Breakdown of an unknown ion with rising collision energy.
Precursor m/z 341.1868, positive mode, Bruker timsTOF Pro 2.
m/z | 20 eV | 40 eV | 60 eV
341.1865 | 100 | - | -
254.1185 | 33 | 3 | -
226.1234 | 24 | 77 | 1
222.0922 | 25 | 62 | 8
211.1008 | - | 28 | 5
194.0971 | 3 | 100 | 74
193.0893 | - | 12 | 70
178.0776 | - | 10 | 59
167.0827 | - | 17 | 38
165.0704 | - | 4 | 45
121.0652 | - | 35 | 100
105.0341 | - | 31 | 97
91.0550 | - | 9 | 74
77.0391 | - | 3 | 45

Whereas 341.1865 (C20H25N2O3+) is the most intense fragment under gentle conditions, 121.0652 (C8H9O+) prevails under harsh ones.
Which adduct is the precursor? [M+H]+. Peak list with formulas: 254.1185 C16H16NO2+, 226.1234 C15H16NO+, 222.0922 C15H12NO+, 211.1008 C14H13NO+, 194.0971 C14H12N+, 193.0893 C14H11N+, 121.0652 C8H9O+, 105.0341 C7H5O+. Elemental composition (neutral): C20H24N2O3. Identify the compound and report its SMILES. c1cccc(C(OC)C(=O)Nc2cccc(CN3CCOCC3)c2)c1. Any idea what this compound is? 2-methoxy-N-{3-[(morpholin-4-yl)methyl]phenyl}-2-phenylacetamide.
